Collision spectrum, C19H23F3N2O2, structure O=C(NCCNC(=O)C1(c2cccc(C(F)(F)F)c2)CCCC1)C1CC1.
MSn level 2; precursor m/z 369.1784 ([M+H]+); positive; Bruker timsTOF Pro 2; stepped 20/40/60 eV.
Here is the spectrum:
m/z          int          Ion
111.092      9            C6H11N2+
112.077      18           C6H10NO+
159.043      100          C8H6F3+
213.089      61           C12H12F3+
284.127      18           C15H17F3NO+
301.153      9            C15H20F3N2O+
349.173      5            C19H23F2N2O2+
369.179      44           C19H24F3N2O2+
